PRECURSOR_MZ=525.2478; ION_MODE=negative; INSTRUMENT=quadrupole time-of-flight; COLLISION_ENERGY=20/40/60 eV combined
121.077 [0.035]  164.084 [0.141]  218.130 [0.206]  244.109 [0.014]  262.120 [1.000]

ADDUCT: [2M-H]-
FORMULA: C13H17N3O3
FRAGMENTS: 262.120 C13H16N3O3-, 218.130 C12H16N3O-, 164.084 C8H10N3O-
RDBE: 7
SMILES: O=C(O)C1CCN(C(=O)c2n[nH]c3c2CCCC3)C1
NAME: 1-(4,5,6,7-tetrahydro-1H-indazole-3-carbonyl)pyrrolidine-3-carboxylic acid
